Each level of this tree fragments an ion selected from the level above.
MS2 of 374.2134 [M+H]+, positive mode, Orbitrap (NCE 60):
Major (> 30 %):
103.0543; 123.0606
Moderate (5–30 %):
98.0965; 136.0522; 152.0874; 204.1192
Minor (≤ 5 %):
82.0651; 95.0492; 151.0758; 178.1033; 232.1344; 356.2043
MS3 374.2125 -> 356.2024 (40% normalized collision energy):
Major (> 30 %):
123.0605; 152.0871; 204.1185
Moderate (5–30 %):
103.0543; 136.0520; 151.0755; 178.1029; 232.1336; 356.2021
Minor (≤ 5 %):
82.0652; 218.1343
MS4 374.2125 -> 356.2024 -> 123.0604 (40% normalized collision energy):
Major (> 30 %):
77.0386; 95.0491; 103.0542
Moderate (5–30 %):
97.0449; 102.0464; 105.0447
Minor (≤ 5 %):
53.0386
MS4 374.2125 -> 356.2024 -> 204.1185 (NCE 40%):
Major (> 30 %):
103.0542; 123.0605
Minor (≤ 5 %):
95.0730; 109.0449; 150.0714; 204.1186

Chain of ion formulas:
C22H29FNO3+ -(H2O)-> C22H27FNO2+ -(C14H19NO2)-> C8H8F+
C22H29FNO3+ -(H2O)-> C22H27FNO2+ -(C9H12O2)-> C13H15FN+
What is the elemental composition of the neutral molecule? C22H28FNO3
Name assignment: Volinanserin
Identify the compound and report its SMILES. COc1cccc(C(O)C2CCN(CCc3ccc(F)cc3)CC2)c1OC
